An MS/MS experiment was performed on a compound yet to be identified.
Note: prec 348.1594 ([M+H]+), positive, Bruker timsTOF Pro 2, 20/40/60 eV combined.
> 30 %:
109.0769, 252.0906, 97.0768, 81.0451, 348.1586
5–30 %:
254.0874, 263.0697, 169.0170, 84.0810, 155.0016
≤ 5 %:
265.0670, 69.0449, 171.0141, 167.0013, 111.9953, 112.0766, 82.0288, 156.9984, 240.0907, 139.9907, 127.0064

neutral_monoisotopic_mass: 347.1513. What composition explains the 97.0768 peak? C5H9N2+. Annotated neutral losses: C5H11N (piperidine) to 263.0697. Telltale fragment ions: 84.0810 = tetrahydropyridinium (piperidine type). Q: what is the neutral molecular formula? C17H22ClN5O. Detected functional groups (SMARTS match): amide; aniline nitrogen; pyridine; piperidine; pyrazole; aryl chloride. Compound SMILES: CCn1cc(CNc2ncc(C(=O)N3CCCCC3)cc2Cl)cn1.
